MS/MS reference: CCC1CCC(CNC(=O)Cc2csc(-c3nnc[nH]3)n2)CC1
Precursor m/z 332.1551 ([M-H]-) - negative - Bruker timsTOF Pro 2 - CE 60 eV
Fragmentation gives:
# m/z  Intensity %
70.9961  5
93.0207  100
165.0242  9
CCS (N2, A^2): 177.5
